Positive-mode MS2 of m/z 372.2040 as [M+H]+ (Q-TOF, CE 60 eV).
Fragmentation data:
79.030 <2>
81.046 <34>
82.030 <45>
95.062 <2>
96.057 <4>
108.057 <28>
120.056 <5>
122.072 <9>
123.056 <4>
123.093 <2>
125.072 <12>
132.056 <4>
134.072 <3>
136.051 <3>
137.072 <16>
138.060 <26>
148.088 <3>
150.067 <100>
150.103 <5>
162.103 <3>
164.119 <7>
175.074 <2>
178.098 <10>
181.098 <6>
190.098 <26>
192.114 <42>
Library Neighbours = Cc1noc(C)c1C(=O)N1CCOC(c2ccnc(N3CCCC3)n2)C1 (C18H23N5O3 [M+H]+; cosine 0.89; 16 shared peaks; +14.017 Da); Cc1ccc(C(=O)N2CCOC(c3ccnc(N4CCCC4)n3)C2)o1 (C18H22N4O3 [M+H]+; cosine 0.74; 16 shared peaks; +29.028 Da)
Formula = C19H25N5O3
Fragments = 192.114 C10H14N3O+; 190.098 C10H12N3O+; 150.067 C7H8N3O+; 137.072 C7H9N2O+; 125.072 C6H9N2O+; 108.057 C5H6N3+; 82.030 C4H4NO+; 81.046 C4H5N2+
Smiles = CCc1onc(C)c1C(=O)N1CCOC(c2ccnc(N3CCCC3)n2)C1
Name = 4-(5-ethyl-3-methyl-1,2-oxazole-4-carbonyl)-2-[2-(pyrrolidin-1-yl)pyrimidin-4-yl]morpholine
